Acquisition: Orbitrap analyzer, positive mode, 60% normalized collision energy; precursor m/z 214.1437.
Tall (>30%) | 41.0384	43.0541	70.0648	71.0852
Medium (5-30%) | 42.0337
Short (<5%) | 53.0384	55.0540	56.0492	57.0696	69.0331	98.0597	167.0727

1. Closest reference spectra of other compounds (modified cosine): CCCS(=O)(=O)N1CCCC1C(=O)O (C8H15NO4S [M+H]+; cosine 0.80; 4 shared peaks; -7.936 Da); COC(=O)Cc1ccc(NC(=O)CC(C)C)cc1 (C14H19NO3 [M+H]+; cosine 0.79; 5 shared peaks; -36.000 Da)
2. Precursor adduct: [M+H]+
3. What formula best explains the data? C11H19NO3
4. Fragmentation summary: 70.0648 C4H8N+, 43.0541 C3H7+, 41.0384 C3H5+
5. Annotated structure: CC(C)C(C)C(=O)NC1(C(=O)O)CCC1
